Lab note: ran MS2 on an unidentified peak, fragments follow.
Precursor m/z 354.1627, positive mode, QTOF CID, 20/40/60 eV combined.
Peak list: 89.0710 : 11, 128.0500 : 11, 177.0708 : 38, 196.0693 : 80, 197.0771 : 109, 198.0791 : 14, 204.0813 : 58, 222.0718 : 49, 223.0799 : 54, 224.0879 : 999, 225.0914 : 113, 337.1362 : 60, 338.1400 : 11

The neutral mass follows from [M+H]+ as 354.1627 - 1.0073 = 353.1554 Da.
Even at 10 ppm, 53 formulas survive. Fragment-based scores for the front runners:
C11H22F2N7O2P +3.8 ppm, 92%
C20H20FN3O2 +4.2 ppm, 98%
C13H28N3O4PS +4.6 ppm, 92%
C10H18F3N9O2 +5.3 ppm, 88%
C25H20FN -7.2 ppm, 87%
Fragment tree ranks C20H20FN3O2 first (+4.2 ppm, RDBE 12).
Product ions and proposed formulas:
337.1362 C20H18FN2O2+, loss of ammonia (H3N)
224.0879 C15H11FN+, loss of C5H10N2O2
223.0799 C15H10FN+, loss of C5H11N2O2
222.0718 C15H9FN+, loss of C5H12N2O2
204.0813 C15H10N+, loss of C5H11FN2O2
Candidate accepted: NC(=O)CCNC(=O)CCc1c(-c2ccccc2)[nH]c2ccc(F)cc12, C20H20FN3O2.
